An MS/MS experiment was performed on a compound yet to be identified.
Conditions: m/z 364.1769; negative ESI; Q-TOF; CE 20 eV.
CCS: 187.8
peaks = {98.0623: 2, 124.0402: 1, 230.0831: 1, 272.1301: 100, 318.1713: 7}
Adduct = [M+HCOO]-
Formula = C18H25NO4
Rdbe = 7
Groups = amide, alcohol, methoxy, benzene ring
Smiles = O=C(NCC1(O)CC(OCC)C1)C1CCc2ccc(OC)cc21
